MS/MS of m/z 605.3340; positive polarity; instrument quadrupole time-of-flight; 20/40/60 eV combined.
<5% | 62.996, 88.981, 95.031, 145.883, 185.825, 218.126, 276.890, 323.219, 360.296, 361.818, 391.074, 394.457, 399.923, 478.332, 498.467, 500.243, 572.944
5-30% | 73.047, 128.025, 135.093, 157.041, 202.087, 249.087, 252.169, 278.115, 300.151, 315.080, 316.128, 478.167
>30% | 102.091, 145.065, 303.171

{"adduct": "[2M+H]+", "formula": "C17H22N2O3", "fragments": "303.171 C17H23N2O3+; 202.087 C12H12NO2+; 157.041 C9H5N2O+; 145.065 C10H9O+; 102.091 C5H12NO+", "smiles": "O=C(NCC(=O)N1CCC(CO)C1)c1ccc2c(c1)CCC2"}
